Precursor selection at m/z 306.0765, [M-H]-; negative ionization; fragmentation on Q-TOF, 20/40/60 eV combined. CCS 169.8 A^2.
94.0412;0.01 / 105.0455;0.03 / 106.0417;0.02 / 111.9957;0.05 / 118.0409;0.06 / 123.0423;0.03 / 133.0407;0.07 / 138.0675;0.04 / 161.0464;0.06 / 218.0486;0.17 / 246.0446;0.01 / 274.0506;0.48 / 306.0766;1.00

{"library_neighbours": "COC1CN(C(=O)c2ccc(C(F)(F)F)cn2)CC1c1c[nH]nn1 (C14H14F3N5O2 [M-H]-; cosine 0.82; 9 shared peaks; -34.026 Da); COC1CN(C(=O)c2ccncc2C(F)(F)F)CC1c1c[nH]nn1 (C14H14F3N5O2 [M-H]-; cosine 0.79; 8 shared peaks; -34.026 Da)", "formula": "C13H14ClN5O2", "name": "3-chloro-4-[(3S,4S)-3-methoxy-4-(1H-1,2,3-triazol-4-yl)pyrrolidine-1-carbonyl]pyridine", "smiles": "n1n[nH]cc1C1CN(C(=O)c2ccncc2Cl)CC1OC"}
